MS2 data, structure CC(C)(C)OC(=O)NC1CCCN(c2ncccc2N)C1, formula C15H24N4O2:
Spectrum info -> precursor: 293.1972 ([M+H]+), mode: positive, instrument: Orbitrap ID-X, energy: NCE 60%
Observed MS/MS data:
```
Peak: 176.1181 / 100 <C10H14N3+>
Peak: 148.0867 / 24 <C8H10N3+>
Peak: 147.0788 / 4 <C8H9N3+>
Peak: 134.0710 / 5 <C7H8N3+>
Peak: 133.0632 / 2 <C7H7N3+>
Peak: 122.0709 / 33 <C6H8N3+>
Peak: 57.0695 / 5 <C4H9+>
```
